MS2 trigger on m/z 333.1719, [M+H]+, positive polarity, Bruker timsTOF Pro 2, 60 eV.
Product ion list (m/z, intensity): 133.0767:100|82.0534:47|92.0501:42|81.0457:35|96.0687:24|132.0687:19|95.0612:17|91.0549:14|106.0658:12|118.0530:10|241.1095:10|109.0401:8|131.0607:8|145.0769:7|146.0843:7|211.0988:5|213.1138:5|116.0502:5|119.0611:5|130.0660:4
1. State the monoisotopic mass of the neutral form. 332.1637
2. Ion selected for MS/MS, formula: C20H21N4O+
3. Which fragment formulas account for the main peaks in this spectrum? 133.0767 C8H9N2+; 132.0687 C8H8N2+; 92.0501 C6H6N+; 82.0534 C4H6N2+; 81.0457 C4H5N2+
4. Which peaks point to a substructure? 91.0549 = benzyl/tropylium
5. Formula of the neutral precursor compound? C20H20N4O
6. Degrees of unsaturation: 13
7. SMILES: Cn1cncc1C(=O)N1CCN(Cc2ccccc2)c2ccccc21
8. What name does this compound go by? 1-benzyl-4-(1-methyl-1H-imidazole-5-carbonyl)-1,2,3,4-tetrahydroquinoxaline
